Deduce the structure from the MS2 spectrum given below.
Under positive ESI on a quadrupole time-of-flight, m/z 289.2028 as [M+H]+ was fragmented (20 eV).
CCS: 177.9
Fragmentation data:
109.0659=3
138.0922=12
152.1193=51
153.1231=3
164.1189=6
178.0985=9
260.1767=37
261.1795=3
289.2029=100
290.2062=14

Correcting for [M+H]+, the parent compound comes out at 289.2028 - 1.0073 = 288.1955 Da.
Of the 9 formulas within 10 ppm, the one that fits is C16H24N4O (+1.8 ppm, RDBE 7).
Major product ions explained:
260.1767 C15H22N3O+, loss of CH3N
178.0985 C9H12N3O+, loss of C7H13N
164.1189 C9H14N3+, loss of C7H11NO
152.1193 C8H14N3+, loss of C8H11NO
138.0922 C8H12NO+, loss of C8H13N3
109.0659 C7H9O+, loss of C9H16N4
The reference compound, CCn1nc(NC(=O)C2CC23CCNCC3)cc1C1CC1, has the formula C16H24N4O.
